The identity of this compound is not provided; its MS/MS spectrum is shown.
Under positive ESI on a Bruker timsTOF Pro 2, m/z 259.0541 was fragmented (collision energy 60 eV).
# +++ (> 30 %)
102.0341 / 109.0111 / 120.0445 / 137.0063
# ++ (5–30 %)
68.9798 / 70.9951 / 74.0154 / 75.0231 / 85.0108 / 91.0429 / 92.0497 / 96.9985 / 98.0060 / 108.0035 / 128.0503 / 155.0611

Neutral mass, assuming [M+H]+: 259.0541 - 1.0073 = 258.0468 Da.
Considering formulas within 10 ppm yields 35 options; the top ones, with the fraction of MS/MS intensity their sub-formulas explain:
C5H12ClFN6OS +0.9 ppm, 98%
C13H10N2O2S +2.0 ppm, 100%
C10H11FN2O3S -2.4 ppm, 98%
Tie-break: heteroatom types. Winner C13H10N2O2S (+2.0 ppm, RDBE 10); runner-up C10H11FN2O3S needs more element kinds.
Explaining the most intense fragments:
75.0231 C6H3+, loss of C7H8N2O2S
74.0154 C6H2+, loss of C7H9N2O2S
68.9798 C3HS+, loss of C10H10N2O2
This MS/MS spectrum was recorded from Cc1oncc1-c1csc(-c2ccccc2O)n1, which has the formula C13H10N2O2S.
